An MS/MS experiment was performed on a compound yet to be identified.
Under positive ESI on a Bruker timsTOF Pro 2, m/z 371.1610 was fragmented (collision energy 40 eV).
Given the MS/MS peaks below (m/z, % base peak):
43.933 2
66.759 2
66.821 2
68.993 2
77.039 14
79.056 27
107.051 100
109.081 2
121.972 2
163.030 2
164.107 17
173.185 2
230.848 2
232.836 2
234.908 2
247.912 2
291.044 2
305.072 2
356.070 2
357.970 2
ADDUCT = [M+H]+
FORMULA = C20H22N2O5
GROUPS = amide, benzene ring
SMILES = c1cccc(OCC(=O)N(CC)CC(=O)Nc2ccc3c(c2)OCCO3)c1
